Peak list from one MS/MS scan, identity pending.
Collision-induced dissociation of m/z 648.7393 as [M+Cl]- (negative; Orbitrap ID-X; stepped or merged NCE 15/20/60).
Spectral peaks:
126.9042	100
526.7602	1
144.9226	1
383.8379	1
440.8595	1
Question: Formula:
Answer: C11H9I3N2O4
Question: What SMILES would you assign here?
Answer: CNC(=O)c1c(I)c(NC(C)=O)c(I)c(C(=O)O)c1I
Question: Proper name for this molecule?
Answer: iotalamic acid
